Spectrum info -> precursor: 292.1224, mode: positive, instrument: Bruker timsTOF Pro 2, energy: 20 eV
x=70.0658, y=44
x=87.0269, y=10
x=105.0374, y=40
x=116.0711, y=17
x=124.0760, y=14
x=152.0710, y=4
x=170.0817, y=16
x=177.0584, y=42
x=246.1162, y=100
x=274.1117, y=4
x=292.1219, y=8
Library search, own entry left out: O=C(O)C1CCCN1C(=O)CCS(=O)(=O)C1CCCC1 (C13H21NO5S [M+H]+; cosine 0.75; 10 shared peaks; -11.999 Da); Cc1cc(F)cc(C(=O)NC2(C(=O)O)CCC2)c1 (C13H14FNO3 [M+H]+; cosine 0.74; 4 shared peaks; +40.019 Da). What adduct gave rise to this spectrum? [M+H]+. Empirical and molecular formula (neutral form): C12H21NO5S. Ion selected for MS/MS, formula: C12H22NO5S+. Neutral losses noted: CH2O2 (formic acid (or H2O + CO)) to 246.1162. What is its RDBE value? 3. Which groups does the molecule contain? carboxylic acid, amide, sulfone, pyrrolidine. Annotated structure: CC(C)CS(=O)(=O)CCC(=O)N1CCCC1C(=O)O.
